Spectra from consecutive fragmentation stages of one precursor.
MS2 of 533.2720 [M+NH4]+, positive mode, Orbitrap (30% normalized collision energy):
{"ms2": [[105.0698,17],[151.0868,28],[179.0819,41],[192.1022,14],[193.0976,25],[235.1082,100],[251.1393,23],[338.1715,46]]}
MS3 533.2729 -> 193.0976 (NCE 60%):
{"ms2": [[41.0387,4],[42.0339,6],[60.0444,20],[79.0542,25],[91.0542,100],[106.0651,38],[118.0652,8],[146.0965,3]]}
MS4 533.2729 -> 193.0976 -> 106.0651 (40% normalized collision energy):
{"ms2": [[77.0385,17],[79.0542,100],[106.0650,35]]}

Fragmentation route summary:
C25H37N6O7+ -(C15H24N4O5)-> C10H13N2O2+ -(C3H5NO2)-> C7H8N+
formula: C25H33N5O7
smiles: CCC(NC(=O)CC(NC(=O)C(CO)NC(=O)C(CC)NC(=O)c1ccc[nH]1)c1ccccc1)C(=O)O
name: Asterinin D
reported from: Aster tataricus
